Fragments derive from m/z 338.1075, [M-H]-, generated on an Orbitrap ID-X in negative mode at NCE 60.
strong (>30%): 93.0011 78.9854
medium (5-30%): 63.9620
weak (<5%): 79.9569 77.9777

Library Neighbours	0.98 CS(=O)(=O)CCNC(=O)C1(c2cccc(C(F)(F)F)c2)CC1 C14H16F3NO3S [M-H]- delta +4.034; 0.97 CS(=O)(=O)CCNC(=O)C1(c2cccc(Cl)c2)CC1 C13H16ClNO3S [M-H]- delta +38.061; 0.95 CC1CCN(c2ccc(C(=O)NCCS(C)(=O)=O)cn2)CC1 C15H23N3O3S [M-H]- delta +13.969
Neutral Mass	339.1140
Formula	C16H21NO5S
Fragments	93.0011 C2H5O2S-, 78.9854 CH3O2S-, 63.9620 O2S-
Smiles	CS(=O)(=O)CCc1ccc(NC(=O)C2(C(=O)O)CCCC2)cc1
